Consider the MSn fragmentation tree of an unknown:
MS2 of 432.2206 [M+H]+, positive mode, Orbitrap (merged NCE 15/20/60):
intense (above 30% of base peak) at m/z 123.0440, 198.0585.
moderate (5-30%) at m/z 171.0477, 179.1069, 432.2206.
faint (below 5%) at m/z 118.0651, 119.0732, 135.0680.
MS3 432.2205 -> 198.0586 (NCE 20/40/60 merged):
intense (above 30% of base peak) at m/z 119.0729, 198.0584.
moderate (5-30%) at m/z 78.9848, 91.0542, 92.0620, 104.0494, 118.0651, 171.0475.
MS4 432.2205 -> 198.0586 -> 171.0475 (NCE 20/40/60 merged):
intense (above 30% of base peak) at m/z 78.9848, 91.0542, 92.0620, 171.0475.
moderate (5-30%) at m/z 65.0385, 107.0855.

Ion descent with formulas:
C24H34NO4S+ -(C15H22O2)-> C9H12NO2S+ -(CHN)-> C8H11O2S+
{"formula": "C24H33NO4S", "smiles": "CC(C)(C)Oc1cc(CCC(C)(C)N2Cc3ccc(S(C)(=O)=O)cc3C2)ccc1O"}
